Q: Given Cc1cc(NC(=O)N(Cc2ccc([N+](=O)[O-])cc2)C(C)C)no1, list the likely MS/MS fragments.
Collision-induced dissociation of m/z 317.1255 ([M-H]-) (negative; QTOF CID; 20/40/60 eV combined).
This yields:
{"data": {"82.0313": [0.21, "C4H4NO-"], "136.0392": [0.34, "C7H6NO2-"], "178.0543": 0.25, "217.0406": 0.29, "232.0597": 0.49, "274.0723": [0.74, "C12H10N4O4-"], "275.1140": [1.00, "C13H15N4O3-"], "317.1283": [0.34, "C15H17N4O4-"]}}
CCS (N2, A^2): 180.8
